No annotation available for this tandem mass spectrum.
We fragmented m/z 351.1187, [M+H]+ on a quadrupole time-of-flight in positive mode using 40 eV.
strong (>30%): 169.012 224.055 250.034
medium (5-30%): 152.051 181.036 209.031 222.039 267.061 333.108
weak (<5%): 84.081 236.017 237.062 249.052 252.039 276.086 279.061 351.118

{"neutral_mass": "350.1100", "fragments": "333.108 C17H18FN2O2S+, 267.061 C12H12FN2O2S+, 250.034 C12H9FNO2S+, 224.055 C11H11FNOS+, 222.039 C11H9FNOS+, 209.031 C10H8FNOS+, 181.036 C9H8FNS+", "formula": "C17H19FN2O3S", "groups": "amide; alcohol; methoxy; benzene ring; thiazole; aryl fluoride", "smiles": "COc1ccc(-c2nc(C)c(C(=O)NCC(O)C3CC3)s2)c(F)c1"}
